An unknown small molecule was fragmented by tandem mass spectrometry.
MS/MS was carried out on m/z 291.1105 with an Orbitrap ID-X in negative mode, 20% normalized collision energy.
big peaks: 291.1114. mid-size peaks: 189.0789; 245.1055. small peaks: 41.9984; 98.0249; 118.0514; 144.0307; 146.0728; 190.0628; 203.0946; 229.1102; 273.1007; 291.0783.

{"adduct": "[M-H]-", "formula": "C13H16N4O4", "smiles": "Cc1cc2ncc(C(=O)NCC(C)(O)C(=O)O)c(C)n2n1"}
